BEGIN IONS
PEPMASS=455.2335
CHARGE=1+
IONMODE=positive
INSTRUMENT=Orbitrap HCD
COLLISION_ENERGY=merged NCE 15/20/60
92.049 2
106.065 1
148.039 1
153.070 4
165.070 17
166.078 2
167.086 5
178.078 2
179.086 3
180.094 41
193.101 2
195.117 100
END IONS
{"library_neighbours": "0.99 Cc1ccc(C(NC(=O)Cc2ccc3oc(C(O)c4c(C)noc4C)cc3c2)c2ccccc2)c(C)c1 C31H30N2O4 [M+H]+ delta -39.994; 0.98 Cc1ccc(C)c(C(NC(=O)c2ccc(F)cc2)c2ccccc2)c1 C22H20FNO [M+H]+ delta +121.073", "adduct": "[M+H]+", "formula": "C29H30N2O3", "precursor_ion": "C29H31N2O3+", "fragments": "195.117 C15H15+, 180.094 C14H12+", "groups": "amide; benzene ring", "smiles": "Cc1ccc(C(NC(=O)Cc2ccc(OCc3c(C)noc3C)cc2)c2ccccc2)c(C)c1"}
